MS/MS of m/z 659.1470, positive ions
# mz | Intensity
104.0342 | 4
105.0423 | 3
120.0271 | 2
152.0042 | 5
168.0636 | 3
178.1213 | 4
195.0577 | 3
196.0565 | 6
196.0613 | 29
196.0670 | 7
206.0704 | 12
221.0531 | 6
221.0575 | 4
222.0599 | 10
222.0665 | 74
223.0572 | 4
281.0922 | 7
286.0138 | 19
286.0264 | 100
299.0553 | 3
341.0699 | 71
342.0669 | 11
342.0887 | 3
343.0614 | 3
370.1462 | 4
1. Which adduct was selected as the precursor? [2M+Na]+
2. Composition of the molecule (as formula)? C14H14N4O3S
3. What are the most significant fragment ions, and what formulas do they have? 105.0423 C4H6N2Na+
4. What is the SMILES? C#CCNC(=O)c1ccccc1NS(=O)(=O)c1cn(C)cn1
5. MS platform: Bruker timsTOF Pro 2
6. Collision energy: 60 eV
7. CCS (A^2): 240.1
